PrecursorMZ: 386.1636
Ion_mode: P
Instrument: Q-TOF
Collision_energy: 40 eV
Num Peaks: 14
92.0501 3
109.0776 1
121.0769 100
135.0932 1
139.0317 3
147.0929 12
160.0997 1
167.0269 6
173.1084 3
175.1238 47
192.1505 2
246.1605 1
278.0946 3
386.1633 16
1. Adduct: [M+H]+
2. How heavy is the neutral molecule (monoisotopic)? 385.1557
3. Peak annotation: 175.1238 C11H15N2+; 167.0269 C9H8ClO+; 121.0769 C7H9N2+; 92.0501 C6H6N+
4. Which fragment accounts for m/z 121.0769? C7H9N2+
5. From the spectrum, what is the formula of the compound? C21H24ClN3O2
6. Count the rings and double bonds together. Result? 11
7. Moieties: amide, aniline nitrogen, benzene ring, pyridine, piperidine, aryl chloride
8. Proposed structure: Cc1ccc(N2CCC(NC(=O)C3COc4ccc(Cl)cc4C3)CC2)nc1
